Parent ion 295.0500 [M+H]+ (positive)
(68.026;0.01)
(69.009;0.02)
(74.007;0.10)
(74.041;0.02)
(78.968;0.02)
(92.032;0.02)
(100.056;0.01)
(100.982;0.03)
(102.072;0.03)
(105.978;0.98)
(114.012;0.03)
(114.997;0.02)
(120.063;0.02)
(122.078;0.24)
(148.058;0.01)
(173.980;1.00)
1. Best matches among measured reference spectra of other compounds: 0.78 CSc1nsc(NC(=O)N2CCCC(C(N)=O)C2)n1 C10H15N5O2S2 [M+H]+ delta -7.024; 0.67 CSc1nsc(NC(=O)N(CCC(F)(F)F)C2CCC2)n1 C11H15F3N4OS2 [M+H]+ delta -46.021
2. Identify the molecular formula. C9H12F2N4OS2
3. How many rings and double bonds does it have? 5
4. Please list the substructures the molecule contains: urea; thioether
5. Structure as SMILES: CSc1nsc(NC(=O)N(CC(F)F)C2CC2)n1
6. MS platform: Bruker timsTOF Pro 2
7. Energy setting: 40 eV
8. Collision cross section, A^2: 161.2
